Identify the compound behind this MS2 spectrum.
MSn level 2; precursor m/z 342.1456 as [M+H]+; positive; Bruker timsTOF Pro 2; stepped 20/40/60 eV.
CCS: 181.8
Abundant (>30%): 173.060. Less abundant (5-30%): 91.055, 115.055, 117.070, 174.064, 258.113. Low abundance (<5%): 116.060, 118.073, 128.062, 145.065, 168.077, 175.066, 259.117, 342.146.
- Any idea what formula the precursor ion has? C18H20N3O4+
- Exercise: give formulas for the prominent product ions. 258.113 C15H16NO3+, 173.060 C11H9O2+, 117.070 C9H9+, 115.055 C9H7+
- Fragment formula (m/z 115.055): C9H7+
- MolecularFormula: C18H19N3O4
- Resolved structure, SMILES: Cc1nnc(C2COCCN2C(=O)c2oc3c(C)cccc3c2C)o1
